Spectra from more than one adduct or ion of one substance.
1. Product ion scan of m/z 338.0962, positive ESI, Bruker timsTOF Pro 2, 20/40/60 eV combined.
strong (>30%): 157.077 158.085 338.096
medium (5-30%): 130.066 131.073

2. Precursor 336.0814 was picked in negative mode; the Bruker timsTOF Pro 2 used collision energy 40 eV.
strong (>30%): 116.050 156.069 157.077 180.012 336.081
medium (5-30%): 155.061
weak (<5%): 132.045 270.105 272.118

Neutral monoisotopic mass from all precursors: 337.0889 from 338.0962 as [M+H]+; 337.0887 from 336.0814 as [M-H]-.
formula: C18H15N3O2S
fragments: from the [M+H]+ precursor, 158.085 C10H10N2+; 157.077 C10H9N2+; 130.066 C9H8N+
smiles: Cc1ccc(NS(=O)(=O)c2ccc(CC#N)cc2)c2cccnc12
